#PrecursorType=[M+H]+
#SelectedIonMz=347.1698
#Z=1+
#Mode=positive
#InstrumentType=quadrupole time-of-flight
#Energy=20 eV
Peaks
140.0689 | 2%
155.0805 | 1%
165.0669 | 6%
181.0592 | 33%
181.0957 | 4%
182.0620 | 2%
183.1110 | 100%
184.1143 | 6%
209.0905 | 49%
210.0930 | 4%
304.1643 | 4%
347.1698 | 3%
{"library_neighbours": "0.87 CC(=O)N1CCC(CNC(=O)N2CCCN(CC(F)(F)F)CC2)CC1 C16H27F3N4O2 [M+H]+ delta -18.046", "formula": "C15H21F3N4O2", "precursor_ion": "C15H22F3N4O2+", "smiles": "Cc1noc(C2CC2)c1NC(=O)N1CCCN(CC(F)(F)F)CC1"}
